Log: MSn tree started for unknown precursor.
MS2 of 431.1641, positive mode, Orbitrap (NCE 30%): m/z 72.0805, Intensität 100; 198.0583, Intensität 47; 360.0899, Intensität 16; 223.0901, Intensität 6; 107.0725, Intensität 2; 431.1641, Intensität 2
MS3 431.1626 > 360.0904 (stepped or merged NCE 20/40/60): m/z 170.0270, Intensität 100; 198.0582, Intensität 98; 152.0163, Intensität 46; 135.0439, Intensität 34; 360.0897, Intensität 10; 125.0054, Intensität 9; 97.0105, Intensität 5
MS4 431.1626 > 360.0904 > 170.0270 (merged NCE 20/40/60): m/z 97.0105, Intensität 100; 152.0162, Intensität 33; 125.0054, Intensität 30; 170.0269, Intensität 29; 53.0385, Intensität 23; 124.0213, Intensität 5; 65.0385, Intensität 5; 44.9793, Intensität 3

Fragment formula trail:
C22H27N2O5S+ -(C4H9N)-> C18H18NO5S+ -(C11H10O3)-> C7H8NO2S+
Adduct: [M+H]+
Formula: C22H26N2O5S
Smiles: CCOC(=O)c1c(NC(=O)Cc2ccc3c(c2)OCO3)sc2c1CCN(C(C)C)C2
